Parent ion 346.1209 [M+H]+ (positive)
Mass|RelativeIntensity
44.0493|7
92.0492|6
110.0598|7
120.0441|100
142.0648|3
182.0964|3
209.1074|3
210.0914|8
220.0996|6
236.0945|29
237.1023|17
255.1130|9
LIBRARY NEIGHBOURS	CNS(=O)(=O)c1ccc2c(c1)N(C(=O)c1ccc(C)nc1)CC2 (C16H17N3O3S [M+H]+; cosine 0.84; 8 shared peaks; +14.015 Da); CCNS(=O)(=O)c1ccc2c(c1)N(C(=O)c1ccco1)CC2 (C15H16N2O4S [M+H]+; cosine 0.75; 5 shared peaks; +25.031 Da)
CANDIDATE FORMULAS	C12H19F4N3O2S (+0.6 ppm), C9H18ClF2N7O3 (+2.5 ppm), C17H19N3O3S (-3.2 ppm), C11H24ClN3O5S (+3.2 ppm), C13H15N9OS (+4.6 ppm); 35 CHNOPSFCl formulas within 5 ppm
FORMULA	C17H19N3O3S
FRAGMENTS	237.1023 C15H13N2O+, 236.0945 C15H12N2O+, 120.0441 C7H6NO+
RDBE	10
SMILES	Cc1ccc(C(=O)N2CCc3ccc(S(=O)(=O)N(C)C)cc32)cn1
INSTRUMENT	Orbitrap ID-X
COLLISION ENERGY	NCE 45
